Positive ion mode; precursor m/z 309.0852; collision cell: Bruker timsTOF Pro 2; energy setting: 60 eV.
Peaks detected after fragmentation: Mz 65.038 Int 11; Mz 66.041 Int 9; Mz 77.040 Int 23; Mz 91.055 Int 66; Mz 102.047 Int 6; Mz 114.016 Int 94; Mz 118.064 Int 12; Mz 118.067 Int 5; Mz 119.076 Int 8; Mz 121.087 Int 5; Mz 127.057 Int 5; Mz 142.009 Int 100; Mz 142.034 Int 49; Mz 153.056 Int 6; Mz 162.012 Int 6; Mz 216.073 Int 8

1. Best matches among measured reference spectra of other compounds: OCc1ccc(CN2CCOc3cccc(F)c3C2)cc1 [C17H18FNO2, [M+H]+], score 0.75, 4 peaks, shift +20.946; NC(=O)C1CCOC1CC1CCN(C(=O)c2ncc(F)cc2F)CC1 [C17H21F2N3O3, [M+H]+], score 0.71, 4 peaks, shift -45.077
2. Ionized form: [M+H-CH3OH]+
3. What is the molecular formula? C16H15F3N2O3
4. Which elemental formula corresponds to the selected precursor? C15H12F3N2O2+
5. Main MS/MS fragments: 142.009 C6H2F2NO+, 118.064 C8H8N+, 102.047 C8H6+
6. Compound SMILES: COCc1ccc(CNC(=O)c2ccc(C(F)(F)F)c(=O)[nH]2)cc1
7. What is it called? N-{[4-(methoxymethyl)phenyl]methyl}-6-oxo-5-(trifluoromethyl)-1,6-dihydropyridine-2-carboxamide
